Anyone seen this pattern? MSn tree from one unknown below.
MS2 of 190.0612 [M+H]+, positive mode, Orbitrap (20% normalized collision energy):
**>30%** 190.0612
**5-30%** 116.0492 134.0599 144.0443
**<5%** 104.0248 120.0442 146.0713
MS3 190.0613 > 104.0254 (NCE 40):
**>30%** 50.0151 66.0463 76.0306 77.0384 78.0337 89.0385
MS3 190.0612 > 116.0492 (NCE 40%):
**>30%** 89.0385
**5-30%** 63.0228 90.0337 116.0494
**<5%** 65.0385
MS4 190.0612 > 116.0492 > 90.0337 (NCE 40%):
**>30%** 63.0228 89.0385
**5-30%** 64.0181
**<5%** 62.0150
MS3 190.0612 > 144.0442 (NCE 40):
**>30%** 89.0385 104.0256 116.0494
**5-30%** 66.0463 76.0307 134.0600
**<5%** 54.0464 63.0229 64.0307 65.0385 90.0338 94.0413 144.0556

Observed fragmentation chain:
C9H8N3O2+ -(C2H4N3O)-> C7H4O+
C9H8N3O2+ -(H2N2O)-> C9H6NO+
{"formula": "C9H7N3O2", "smiles": "O=C(O)c1ccccc1-n1ccnn1", "name": "2-(1H-1,2,3-TRIAZOL-1-YL)BENZOIC ACID"}
